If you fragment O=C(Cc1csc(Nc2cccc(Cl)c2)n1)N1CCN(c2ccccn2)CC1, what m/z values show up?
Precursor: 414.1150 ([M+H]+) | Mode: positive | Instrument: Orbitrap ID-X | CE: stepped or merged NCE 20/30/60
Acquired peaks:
251.0039:999[C11H8ClN2OS+] 164.1181:487[C9H14N3+] 223.0091:361[C10H8ClN2S+] 121.0759:302[C7H9N2+] 414.1138:174[C20H21ClN5OS+] 188.0401:125[C10H8N2S+] 114.0007:101 98.9898:89 70.9949:24
